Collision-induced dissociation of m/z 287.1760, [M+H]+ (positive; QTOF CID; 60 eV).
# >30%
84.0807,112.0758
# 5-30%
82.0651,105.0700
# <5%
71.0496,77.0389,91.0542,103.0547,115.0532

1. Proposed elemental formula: C17H22N2O2
2. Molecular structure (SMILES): c1cccc2c1CN(C(=O)C1CCCC(=O)N1C)CCC2
